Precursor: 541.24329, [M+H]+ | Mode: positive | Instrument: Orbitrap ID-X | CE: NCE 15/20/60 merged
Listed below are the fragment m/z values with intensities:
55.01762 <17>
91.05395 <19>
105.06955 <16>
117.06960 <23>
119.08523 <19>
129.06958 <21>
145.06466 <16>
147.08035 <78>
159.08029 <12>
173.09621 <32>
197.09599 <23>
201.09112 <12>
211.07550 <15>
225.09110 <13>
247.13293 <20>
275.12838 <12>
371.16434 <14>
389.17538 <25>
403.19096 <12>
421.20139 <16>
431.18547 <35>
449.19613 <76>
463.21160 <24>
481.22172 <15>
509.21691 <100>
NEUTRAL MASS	540.2359
PRECURSOR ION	C30H37O9+
FRAGMENTS	509.21691 C29H33O8+, 449.19613 C27H29O6+, 431.18547 C27H27O5+, 173.09621 C12H13O+, 147.08035 C10H11O+
NEUTRAL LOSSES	CH4O (methanol) to 509.21691
FORMULA	C30H36O9
RDBE	13
CLASS	Triterpenoids
NP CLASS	Terpenoids / Triterpenoids
GROUPS	ester; ketone; methoxy; furan
SMILES	COC(=O)CC1C2(C)C3=C(C)C(c4ccoc4)CC3OC2C(OC(C)=O)C2C(C)(C(=O)OC)C=CC(=O)C21C
NAME	Nimbin
MAIN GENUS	Azadirachta
